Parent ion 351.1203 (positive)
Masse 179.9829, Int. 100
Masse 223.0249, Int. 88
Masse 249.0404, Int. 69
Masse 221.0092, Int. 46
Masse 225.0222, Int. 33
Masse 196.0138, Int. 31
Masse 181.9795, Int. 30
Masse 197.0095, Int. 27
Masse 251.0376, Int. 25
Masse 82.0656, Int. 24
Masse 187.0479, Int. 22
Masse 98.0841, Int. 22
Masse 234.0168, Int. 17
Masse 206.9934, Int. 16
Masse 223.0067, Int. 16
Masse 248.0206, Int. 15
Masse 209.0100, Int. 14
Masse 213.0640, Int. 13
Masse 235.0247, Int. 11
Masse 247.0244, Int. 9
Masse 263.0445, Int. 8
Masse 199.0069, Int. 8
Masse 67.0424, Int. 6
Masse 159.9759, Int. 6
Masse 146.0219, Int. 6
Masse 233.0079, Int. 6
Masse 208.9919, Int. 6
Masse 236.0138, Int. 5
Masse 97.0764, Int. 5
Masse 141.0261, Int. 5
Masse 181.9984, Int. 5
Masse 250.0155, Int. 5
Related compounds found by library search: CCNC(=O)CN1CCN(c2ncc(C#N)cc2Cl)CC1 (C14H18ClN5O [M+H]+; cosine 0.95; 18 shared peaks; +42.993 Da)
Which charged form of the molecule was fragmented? [M+H]+
Candidate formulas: C14H18ClF3N4O (+2.6 ppm), C14H20F2N2O4S (+5.3 ppm), C15H21F3N2S2 (+9.1 ppm), C16H21F3O3S (-9.5 ppm); 101 CHNOPSFCl formulas within 10 ppm
Elemental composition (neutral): C14H18ClF3N4O
Give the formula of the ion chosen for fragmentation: C14H19ClF3N4O+
Note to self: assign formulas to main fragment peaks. 249.0404 C10H9ClF3N2+; 223.0249 C8H7ClF3N2+; 221.0092 C8H5ClF3N2+; 197.0095 C6H5ClF3N2+; 179.9829 C6H2ClF3N+
functional_groups: amide; tertiary amine; pyridine; piperazine; trifluoromethyl; aryl chloride
Enter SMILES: CCNC(=O)CN1CCN(c2ncc(C(F)(F)F)cc2Cl)CC1
Compound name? 2-{4-[3-chloro-5-(trifluoromethyl)pyridin-2-yl]piperazin-1-yl}-N-ethylacetamide
Instrument: Bruker timsTOF Pro 2
Energy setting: 60 eV
Collision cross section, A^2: 182.0
